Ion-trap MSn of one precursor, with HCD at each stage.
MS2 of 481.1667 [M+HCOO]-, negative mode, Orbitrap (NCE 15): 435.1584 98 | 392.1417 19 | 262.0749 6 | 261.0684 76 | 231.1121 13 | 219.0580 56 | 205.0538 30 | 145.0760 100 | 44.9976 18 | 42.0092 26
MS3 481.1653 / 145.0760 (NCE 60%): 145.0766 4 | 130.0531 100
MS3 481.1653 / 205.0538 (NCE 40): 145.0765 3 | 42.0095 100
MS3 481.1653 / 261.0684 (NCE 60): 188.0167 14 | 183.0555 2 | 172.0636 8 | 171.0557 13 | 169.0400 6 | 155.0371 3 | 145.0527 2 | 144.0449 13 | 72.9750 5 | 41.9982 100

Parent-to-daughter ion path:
C23H25N6O4S-, minus C14H16N4O4S gives C9H9N2-
{"formula": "C22H24N6O2S", "class": "Tetrazoles", "smiles": "c1(CCNC(=O)CSc2nnnn2-c2ccccc2CC)c[nH]c2cc(OC)ccc12", "name": "2-[1-(2-ethylphenyl)tetrazol-5-yl]sulfanyl-N-[2-(6-methoxy-1H-indol-3-yl)ethyl]acetamide"}
